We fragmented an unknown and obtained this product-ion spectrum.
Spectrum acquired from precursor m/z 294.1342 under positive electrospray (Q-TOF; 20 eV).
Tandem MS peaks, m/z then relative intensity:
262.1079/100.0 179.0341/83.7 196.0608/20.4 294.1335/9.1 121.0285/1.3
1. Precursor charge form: [M+H]+
2. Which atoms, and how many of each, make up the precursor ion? C15H20NO5+
3. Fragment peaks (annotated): 262.1079 C14H16NO4+; 196.0608 C9H10NO4+; 179.0341 C9H7O4+
4. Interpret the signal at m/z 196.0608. C9H10NO4+
5. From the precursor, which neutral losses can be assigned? CH4O (methanol) to 262.1079
6. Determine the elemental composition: C15H19NO5
7. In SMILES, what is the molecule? O=C(NC1CCCC1OC)c1ccc(OCC(=O)O)cc1
